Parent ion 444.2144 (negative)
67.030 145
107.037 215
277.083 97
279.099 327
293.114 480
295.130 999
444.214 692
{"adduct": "[M-H]-", "formula": "C24H27N7O2", "fragments": "295.130 C15H15N6O-, 293.114 C15H13N6O-, 279.099 C14H11N6O-", "smiles": "COc1cccc(Nc2nc(N3CCN(c4ccccc4OC)CC3)nc3c2cnn3C)c1", "instrument": "Orbitrap ID-X", "collision_energy": "NCE 20/45/60 merged"}
